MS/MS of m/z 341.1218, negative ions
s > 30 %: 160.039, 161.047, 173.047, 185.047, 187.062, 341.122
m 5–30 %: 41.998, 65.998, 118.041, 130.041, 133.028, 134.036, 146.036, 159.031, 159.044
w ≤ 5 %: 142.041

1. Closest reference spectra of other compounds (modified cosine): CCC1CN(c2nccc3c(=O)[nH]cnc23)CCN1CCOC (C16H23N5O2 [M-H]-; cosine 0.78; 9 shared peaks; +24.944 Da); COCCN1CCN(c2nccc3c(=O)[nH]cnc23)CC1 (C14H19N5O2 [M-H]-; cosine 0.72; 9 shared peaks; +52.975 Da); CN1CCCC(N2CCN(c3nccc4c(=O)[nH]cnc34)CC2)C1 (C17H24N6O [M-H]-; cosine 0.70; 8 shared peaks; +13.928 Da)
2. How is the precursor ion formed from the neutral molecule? [M-H]-
3. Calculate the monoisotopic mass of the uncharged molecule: 342.1292
4. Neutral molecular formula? C18H16F2N4O
5. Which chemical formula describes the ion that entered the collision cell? C18H15F2N4O-
6. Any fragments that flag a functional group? 41.998 = cyanate
7. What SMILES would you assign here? O=c1[nH]cnc2c(N3CCC(c4ccc(F)c(F)c4)CC3)nccc12
8. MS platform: Orbitrap ID-X, MSn scans merged into one pseudo-MS2
9. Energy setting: merged NCE 20/40/60
